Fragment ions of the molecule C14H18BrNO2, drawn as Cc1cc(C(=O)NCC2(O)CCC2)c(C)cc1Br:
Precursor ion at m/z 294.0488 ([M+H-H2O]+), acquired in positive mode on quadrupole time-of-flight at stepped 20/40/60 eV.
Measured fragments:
5 to 30%: 78.046. over 30%: 103.055	104.062	182.981	210.976	294.050.
